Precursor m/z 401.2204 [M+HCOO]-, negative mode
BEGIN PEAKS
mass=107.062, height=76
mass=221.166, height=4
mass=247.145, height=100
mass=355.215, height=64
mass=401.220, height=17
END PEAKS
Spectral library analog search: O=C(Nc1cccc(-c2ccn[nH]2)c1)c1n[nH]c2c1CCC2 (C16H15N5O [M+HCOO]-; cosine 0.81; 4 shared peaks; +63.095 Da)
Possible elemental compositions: C20H28N4O2 (+2.7 ppm), C17H32N4O2S (-6.7 ppm), C13H33N4O5P (+9.4 ppm); 34 CHNOPSFCl formulas within 10 ppm
Q: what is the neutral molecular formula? C20H28N4O2
Molecular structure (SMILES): CC(=O)NC1(CNC(=O)Nc2ccnc(C)c2)C2CC3CC(C2)CC1C3
Assigned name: N-[2-({[(2-methylpyridin-4-yl)carbamoyl]amino}methyl)adamantan-2-yl]acetamide
Instrument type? Bruker timsTOF Pro 2
Collision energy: stepped 20/40/60 eV
CCS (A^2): 199.5
